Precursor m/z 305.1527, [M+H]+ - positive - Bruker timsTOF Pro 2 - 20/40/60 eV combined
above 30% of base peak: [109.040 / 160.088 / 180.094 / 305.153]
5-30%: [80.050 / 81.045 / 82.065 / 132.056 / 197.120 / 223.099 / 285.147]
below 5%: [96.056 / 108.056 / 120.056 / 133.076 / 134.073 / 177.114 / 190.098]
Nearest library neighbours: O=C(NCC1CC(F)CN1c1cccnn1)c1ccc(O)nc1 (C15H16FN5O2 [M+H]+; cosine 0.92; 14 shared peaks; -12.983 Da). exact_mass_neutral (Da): 304.1448. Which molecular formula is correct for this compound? C14H17FN6O. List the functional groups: amide; pyrrolidine; imidazole. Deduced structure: Cc1nc(C(=O)NCC2CC(F)CN2c2cccnn2)c[nH]1.
